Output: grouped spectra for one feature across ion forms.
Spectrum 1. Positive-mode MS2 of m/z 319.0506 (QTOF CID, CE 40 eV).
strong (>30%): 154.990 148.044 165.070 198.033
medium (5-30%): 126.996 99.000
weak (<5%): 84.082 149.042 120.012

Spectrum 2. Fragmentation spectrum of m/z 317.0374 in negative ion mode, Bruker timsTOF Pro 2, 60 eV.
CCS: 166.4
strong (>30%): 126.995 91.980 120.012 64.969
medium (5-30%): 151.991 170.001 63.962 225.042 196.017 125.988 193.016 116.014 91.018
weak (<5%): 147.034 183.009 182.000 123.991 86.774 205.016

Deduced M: 318.0433 from 319.0506 as [M+H]+; 318.0447 from 317.0374 as [M-H]-.
- Best-fit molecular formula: C12H15ClN2O4S
- Identify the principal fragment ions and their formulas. from the [M+H]+ precursor, 198.033 C9H9ClNO2+; 165.070 C5H13N2O2S+; 148.044 C5H10NO2S+; 99.000 C5H4Cl+
- Tentative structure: O=C(NCCN1CCCS1(=O)=O)c1cc(Cl)ccc1O
